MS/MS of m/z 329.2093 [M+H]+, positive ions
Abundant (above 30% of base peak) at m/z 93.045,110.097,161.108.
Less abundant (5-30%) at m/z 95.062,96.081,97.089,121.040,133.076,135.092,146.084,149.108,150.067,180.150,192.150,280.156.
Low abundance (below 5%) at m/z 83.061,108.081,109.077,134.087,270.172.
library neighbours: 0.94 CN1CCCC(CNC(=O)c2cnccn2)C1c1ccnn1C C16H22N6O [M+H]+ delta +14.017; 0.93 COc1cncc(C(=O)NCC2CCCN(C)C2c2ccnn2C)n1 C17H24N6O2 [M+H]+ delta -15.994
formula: C17H24N6O
fragments: 161.108 C10H13N2+, 149.108 C9H13N2+, 135.092 C8H11N2+, 110.097 C7H12N+, 93.045 C5H5N2+
rdbe: 9
smiles: Cc1ccnc(C(=O)NCC2CCCN(C)C2c2ccnn2C)n1
name: 4-methyl-N-{[(2R,3S)-1-methyl-2-(1-methyl-1H-pyrazol-5-yl)piperidin-3-yl]methyl}pyrimidine-2-carboxamide
instrument: Bruker timsTOF Pro 2
collision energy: 40 eV
ccs: 183.3
